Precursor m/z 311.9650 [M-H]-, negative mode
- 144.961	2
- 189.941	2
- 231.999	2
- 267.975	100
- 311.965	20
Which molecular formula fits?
C13H9Cl2NO2S
Write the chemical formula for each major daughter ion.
267.975 C12H8Cl2NS-
Give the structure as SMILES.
O=C(O)c1cccnc1SCc1ccc(Cl)cc1Cl
Name:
2-[(2,4-dichlorobenzyl)sulfanyl]nicotinic acid
Instrument:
Orbitrap ID-X
Collision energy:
stepped or merged NCE 15/20/60
